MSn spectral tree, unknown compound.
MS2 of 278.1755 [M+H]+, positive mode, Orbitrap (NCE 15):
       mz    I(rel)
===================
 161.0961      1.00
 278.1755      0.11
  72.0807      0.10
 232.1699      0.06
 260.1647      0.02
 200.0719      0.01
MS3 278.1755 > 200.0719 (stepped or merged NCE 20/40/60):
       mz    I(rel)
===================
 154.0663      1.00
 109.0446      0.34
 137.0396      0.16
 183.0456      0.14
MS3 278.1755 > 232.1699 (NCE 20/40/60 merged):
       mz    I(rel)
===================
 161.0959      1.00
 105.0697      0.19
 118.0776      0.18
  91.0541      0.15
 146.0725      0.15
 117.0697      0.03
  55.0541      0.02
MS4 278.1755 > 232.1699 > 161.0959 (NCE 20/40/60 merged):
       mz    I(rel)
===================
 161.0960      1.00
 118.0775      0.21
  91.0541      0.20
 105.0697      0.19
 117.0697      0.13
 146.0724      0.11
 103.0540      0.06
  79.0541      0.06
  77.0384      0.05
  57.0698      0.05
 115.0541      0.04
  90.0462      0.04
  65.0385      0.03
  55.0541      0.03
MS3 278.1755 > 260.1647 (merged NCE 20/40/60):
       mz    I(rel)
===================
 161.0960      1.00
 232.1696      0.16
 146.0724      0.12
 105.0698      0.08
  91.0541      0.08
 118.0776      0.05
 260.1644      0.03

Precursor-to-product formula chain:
C16H24NO3+ -(C4H14O)-> C12H10NO2+
C16H24NO3+ -(CH2O2)-> C15H22NO+ -(C4H9N)-> C11H13O+
C16H24NO3+ -(H2O)-> C16H22NO2+
Give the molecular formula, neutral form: C16H23NO3
Identify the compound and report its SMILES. CC(C)(C)c1ccc(C(=O)NC(C(=O)O)C(C)C)cc1
Name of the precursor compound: 2-[(4-tert-butylphenyl)formamido]-3-methylbutanoic acid
